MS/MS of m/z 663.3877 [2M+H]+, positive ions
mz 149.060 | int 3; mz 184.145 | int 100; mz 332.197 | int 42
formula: C18H25N3O3
fragments: 332.197 C18H26N3O3+; 184.145 C9H18N3O+
smiles: CCc1ccc(O)c(C(=O)N2CCC(N3CCCNC3=O)CC2)c1
instrument: Bruker timsTOF Pro 2
collision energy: 40 eV
ccs: 258.0
